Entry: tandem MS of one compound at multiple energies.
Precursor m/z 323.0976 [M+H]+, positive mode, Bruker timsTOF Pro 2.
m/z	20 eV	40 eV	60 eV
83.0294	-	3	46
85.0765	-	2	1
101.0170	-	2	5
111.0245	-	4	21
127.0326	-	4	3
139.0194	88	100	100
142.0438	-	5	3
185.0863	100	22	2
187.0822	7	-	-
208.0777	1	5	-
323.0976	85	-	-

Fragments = 139.0194 C7H4FO2+; 111.0245 C6H4FO+; 83.0294 C5H4F+
Formula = C14H15FN4O2S
Smiles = Cc1nsc(N2CCN(C(=O)c3ccc(O)cc3F)CC2)n1
